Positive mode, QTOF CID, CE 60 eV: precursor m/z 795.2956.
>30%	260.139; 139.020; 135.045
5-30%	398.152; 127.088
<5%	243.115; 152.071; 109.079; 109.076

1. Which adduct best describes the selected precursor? [2M+H]+
2. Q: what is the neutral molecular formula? C21H20FN3O4
3. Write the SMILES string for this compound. COc1ccccc1-c1nc(C2CCN(C(=O)c3ccc(O)cc3F)CC2)no1
